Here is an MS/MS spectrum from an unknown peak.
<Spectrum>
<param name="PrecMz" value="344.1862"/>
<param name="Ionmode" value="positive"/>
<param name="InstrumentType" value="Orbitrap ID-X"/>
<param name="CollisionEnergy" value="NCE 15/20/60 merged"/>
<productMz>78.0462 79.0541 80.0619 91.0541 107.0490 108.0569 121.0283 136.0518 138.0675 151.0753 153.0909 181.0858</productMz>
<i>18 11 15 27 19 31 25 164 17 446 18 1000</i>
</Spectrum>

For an [M+H]+ ion, the uncharged species has mass 344.1862 - 1.0073 = 343.1789 Da.
Q: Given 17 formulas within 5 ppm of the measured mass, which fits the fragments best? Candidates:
C15H28F3NO2S -1.1 ppm, 57%
C20H25NO4 +1.6 ppm, 100%
C17H26FNO5 -1.7 ppm, 100%
C18H27F2NOS +2.3 ppm, 63%
C14H26N5O3P +4.7 ppm, 100%
Result: C20H25NO4 (+1.6 ppm, RDBE 9). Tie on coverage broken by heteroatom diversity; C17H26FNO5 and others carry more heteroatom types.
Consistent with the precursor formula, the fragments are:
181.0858 C10H13O3+, loss of C10H13NO
151.0753 C9H11O2+, loss of C11H15NO2
136.0518 C8H8O2+, loss of C12H18NO2
108.0569 C7H8O+, loss of C13H18NO3
Bond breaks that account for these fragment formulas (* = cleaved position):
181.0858 *Cc1cc(OC)c(OC)cc1OC
Candidate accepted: COc1cc(OC)c(OC)cc1CNCC1OCCc2ccccc21, C20H25NO4.
